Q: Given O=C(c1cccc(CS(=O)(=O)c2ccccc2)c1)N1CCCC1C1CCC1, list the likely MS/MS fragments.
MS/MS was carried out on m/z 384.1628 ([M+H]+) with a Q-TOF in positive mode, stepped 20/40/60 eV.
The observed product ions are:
abundant (above 30% of base peak) at m/z 384.1628 [C22H26NO3S+] 119.0500 [C8H7O+].
less abundant (5-30%) at m/z 259.0432 [C14H11O3S+] 91.0549 [C7H7+] 118.0422 [C8H6O+] 243.1624 [C16H21NO+] 90.0472 [C7H6+] 242.1549 [C16H20NO+].
low abundance (below 5%) at m/z 89.0391 [C7H5+].
